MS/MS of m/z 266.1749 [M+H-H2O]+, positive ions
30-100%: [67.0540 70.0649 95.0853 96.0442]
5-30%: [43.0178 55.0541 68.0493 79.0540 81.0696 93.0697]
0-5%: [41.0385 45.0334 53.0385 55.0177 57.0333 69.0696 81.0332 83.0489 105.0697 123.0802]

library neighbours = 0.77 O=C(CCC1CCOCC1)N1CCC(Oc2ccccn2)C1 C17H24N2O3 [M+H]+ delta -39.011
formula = C15H25NO4
precursor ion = C15H24NO3+
class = Organic oxygen compounds > Organooxygen compounds > Carbonyl compounds
smiles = CC(C(=O)CCCCC(O)C(C)O)C(=O)N1C=CCC1
instrument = Orbitrap ID-X
collision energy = NCE 60%
